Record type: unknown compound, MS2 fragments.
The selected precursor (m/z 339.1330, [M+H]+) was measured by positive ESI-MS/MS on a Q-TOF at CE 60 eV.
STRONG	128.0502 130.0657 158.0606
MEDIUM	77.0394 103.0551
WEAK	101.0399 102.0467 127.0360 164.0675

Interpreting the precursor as [M+H]+ gives M = 339.1330 - 1.0073, i.e. 338.1257 Da.
Mass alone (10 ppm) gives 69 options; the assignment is C17H17F3N2O2, error +4.5 ppm, RDBE 9.
Working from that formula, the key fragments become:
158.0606 C10H8NO+, loss of C7H10F3NO
103.0551 C5H8FO+, loss of C12H10F2N2O
101.0399 C5H6FO+, loss of C12H12F2N2O
Substructure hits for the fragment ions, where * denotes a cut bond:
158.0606 *C(=O)c1cnc2ccccc2c1
Final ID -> O=C(c1cnc2ccccc2c1)N1CCCC(O)(C(F)(F)F)CC1 | C17H17F3N2O2
